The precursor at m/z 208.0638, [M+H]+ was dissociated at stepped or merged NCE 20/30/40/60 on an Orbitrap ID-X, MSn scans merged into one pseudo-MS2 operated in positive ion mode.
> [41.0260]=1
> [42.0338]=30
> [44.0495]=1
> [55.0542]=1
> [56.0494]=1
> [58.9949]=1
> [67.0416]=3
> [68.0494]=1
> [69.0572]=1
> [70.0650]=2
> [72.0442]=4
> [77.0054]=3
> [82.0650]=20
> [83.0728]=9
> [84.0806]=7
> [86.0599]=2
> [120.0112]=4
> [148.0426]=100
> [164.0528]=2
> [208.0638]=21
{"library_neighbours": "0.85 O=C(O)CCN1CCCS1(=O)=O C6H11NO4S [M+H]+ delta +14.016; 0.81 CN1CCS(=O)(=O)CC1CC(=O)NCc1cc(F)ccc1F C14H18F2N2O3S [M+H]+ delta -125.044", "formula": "C7H13NO4S", "precursor_ion": "C7H14NO4S+", "smiles": "CN1CCS(=O)(=O)CC1CC(=O)O"}
